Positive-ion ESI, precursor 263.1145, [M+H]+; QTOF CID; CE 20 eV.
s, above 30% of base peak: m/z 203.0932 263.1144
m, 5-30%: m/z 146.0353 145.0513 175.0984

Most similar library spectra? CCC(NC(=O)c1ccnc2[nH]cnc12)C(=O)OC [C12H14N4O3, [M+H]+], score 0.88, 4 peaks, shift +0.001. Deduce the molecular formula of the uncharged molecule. C12H14N4O3. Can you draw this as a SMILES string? COC(=O)C(C)(C)NC(=O)c1ccnc2[nH]cnc12.
